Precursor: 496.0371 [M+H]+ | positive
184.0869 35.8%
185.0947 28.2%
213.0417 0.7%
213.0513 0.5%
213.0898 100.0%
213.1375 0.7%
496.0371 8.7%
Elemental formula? C16H10F9N3O3S
Elemental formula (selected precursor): C16H11F9N3O3S+
Suggested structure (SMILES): C(F)(F)(F)C(F)(F)C(F)(F)C(F)(F)S(=O)(=O)OC1=CCc2nnc(C)n2-c2ccccc21
MS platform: Orbitrap ID-X
Which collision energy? 30% (normalized)
